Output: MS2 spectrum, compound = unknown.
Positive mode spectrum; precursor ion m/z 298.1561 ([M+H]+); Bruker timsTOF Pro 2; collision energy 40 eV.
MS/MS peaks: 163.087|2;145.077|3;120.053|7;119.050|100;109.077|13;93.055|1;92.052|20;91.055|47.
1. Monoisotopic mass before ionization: 297.1477
2. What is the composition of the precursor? C17H20N3O2+
3. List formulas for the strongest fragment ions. 145.077 C9H9N2+; 119.050 C8H7O+; 109.077 C6H9N2+; 91.055 C7H7+
4. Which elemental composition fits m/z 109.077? C6H9N2+
5. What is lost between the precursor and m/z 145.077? C8H11NO2
6. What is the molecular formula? C17H19N3O2
7. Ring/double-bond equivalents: 10
8. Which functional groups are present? amide; benzene ring; pyridine
9. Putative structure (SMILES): Cc1ccccc1C(=O)NCCC(=O)NCc1ccccn1
